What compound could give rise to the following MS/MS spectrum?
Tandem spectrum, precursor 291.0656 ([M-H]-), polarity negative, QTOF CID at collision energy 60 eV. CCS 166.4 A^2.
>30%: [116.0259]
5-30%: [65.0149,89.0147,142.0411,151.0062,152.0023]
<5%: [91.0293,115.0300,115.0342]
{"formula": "C13H13ClN4O2", "groups": "imide, nitrile, pyridine, aryl chloride", "name": "5-chloro-6-{[2,5-dioxo-1-(propan-2-yl)pyrrolidin-3-yl]amino}pyridine-3-carbonitrile", "smiles": "CC(C)N1C(=O)CC(Nc2ncc(C#N)cc2Cl)C1=O"}
